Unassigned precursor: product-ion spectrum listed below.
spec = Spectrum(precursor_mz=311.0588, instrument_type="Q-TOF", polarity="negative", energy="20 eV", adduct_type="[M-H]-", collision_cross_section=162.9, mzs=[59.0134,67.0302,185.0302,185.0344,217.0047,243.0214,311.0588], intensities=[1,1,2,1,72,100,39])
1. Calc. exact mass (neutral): 312.0657
2. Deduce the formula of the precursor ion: C13H10F3N4S-
3. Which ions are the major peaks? 243.0214 C10H6F3N2S-, 217.0047 C8H4F3N2S-
4. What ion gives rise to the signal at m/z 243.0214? C10H6F3N2S-
5. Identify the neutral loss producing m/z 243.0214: C3H4N2
6. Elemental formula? C13H11F3N4S
7. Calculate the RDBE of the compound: 9
8. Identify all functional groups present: nitrile, thioether, pyridine, imidazole, trifluoromethyl
9. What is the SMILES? Cc1cc(C(F)(F)F)c(C#N)c(SCCn2ccnc2)n1
